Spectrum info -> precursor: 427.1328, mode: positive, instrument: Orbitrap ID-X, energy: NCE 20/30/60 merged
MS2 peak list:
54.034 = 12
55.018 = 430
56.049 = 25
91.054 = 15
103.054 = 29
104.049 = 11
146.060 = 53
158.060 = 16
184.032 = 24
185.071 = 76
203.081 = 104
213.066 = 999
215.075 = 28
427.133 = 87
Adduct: [M+H]+
Formula: C22H20ClFN4O2
Rdbe: 14
Groups: amide; aniline nitrogen; benzene ring; piperazine; pyrimidine; aryl fluoride; aryl chloride
Smiles: c1c(-c2ccccc2)ncn(CC(=O)N2CCN(c3ccc(F)c(Cl)c3)CC2)c1=O
